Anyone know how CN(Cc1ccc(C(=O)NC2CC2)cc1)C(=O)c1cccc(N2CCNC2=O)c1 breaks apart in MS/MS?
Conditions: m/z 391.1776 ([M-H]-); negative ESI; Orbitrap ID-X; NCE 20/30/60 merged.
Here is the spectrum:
MZ | Relative | annotation
41.9981 | 100 | CNO-
308.1388 | 7 | 
348.1721 | 5 | C21H22N3O2-
363.1825 | 5 | C21H23N4O2-
391.1773 | 78 | C22H23N4O3-
